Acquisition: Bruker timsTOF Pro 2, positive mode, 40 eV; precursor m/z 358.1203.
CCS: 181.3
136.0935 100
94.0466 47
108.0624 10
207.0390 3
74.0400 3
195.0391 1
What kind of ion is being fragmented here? [M+H]+. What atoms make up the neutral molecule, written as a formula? C16H18F3N3OS. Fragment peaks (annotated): 136.0935 C6H12F2N+; 108.0624 C4H8F2N+; 94.0466 C3H6F2N+. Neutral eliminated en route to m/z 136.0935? C10H7FN2OS. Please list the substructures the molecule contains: amide; tertiary amine; benzene ring; thiazole; aryl fluoride. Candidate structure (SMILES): CCCN(CC(=O)Nc1nc(-c2ccc(F)cc2)cs1)CC(F)F.
